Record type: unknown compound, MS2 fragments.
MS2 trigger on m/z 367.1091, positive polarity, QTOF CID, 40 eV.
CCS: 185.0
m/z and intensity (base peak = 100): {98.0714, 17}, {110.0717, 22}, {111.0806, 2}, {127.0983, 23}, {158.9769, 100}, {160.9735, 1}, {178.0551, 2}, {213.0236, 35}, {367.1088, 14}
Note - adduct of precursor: [M+H]+
Exact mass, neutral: 366.1014
What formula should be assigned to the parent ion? C17H21Cl2N4O+
Which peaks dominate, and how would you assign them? 213.0236 C11H11Cl2+; 158.9769 C7H5Cl2+; 127.0983 C5H11N4+; 110.0717 C5H8N3+; 98.0714 C4H8N3+
Composition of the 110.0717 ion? C5H8N3+
Loss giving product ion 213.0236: C6H10N4O
Which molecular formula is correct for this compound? C17H20Cl2N4O
DBE: 9
Structural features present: amide, benzene ring, aryl chloride
Which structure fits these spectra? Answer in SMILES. Cc1nnc(CNC(=O)C2(c3ccc(Cl)cc3Cl)CCCC2)n1C
